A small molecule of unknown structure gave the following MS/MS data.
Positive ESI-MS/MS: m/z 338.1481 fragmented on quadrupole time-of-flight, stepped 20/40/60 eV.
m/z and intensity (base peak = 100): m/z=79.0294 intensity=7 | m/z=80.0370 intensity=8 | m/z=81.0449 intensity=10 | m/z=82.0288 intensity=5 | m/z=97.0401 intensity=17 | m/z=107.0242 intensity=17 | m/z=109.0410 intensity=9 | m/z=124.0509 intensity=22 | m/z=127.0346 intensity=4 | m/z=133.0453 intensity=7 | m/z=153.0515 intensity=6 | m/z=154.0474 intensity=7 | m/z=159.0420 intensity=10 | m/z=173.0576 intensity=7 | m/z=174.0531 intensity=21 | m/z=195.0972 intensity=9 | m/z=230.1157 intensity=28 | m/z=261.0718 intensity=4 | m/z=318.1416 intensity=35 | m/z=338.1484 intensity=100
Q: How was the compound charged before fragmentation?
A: [M+H]+
Q: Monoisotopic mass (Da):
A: 337.1402
Q: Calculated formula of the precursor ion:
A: C17H19F3N3O+
Q: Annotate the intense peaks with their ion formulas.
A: 318.1416 C17H18F2N3O+, 230.1157 C12H15F3N+, 174.0531 C8H7F3N+, 159.0420 C8H6F3+, 124.0509 C5H6N3O+, 109.0410 C5H5N2O+, 107.0242 C5H3N2O+, 81.0449 C4H5N2+
Q: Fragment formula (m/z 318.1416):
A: C17H18F2N3O+
Q: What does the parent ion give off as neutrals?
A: FH (hydrogen fluoride) to 318.1416
Q: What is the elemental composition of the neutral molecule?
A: C17H18F3N3O
Q: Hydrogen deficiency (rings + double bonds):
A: 9
Q: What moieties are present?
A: amide, benzene ring, pyrimidine, trifluoromethyl
Q: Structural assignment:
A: CC(C)(C)C(NC(=O)c1cncnc1)c1cccc(C(F)(F)F)c1
